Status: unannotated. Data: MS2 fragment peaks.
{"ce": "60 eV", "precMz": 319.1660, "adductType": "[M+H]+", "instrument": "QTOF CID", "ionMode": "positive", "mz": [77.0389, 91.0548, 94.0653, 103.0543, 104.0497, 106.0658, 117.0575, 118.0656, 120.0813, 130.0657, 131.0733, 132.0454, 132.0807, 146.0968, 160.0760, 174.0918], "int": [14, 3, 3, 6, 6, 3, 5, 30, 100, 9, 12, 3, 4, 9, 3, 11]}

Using [M+H]+, the arithmetic 319.1660 - 1.0073 gives 318.1587 Da for M.
Accurate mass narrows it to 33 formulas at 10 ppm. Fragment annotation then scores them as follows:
C18H18N6 -1.8 ppm, 99%
C17H22N2O4 +2.4 ppm, 100%
C15H19FN6O -5.4 ppm, 100%
C17H23ClN4 -7.5 ppm, 100%
On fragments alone C17H22N2O4 and C17H23ClN4 are a draw. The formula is C17H22N2O4 (+2.4 ppm, RDBE 8).
Fragment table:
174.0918 C11H12NO+, loss of C6H11NO3
146.0968 C10H12N+, loss of C7H11NO4
131.0733 C9H9N+, loss of C8H14NO4
130.0657 C9H8N+, loss of C8H15NO4
120.0813 C8H10N+, loss of C9H13NO4
118.0656 C8H8N+, loss of C9H15NO4
104.0497 C7H6N+, loss of C10H17NO4
103.0543 C8H7+, loss of C9H16N2O4
77.0389 C6H5+, loss of C11H18N2O4; phenyl
Proposed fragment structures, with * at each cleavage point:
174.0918 *C1CC(C)N(c2ccccc2)C1=O
131.0733 *CC(C)N(*)c1ccccc1
130.0657 *CC(C)N(*)c1ccccc1
120.0813 *C(C)N(*)c1ccccc1
Everything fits 1-methyl-1-[(5-methyl-2-oxo-1-phenylpyrrolidin-3-yl)carbamoyl]ethyl acetate, C17H22N2O4, SMILES CC(=O)OC(C)(C)C(=O)NC1CC(C)N(c2ccccc2)C1=O.
